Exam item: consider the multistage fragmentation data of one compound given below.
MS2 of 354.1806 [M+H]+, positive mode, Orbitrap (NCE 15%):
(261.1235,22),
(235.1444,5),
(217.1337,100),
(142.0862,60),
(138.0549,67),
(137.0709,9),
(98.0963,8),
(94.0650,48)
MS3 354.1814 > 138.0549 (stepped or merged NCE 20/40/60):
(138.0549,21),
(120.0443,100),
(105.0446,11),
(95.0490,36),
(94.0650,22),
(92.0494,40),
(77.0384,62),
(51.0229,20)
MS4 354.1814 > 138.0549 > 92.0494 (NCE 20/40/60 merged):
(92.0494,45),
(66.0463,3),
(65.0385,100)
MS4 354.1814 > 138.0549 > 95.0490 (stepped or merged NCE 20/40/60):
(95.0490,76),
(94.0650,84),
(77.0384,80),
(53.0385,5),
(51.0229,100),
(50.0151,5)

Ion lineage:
C20H24N3O3+ -(C13H16N2O)-> C7H8NO2+ -(CH2O2)-> C6H6N+
C20H24N3O3+ -(C13H16N2O)-> C7H8NO2+ -(CHNO)-> C6H7O+
formula: C20H23N3O3
smiles: O=C(Nc1ccccc1)NC1CCCC(OC(=O)Nc2ccccc2)C1
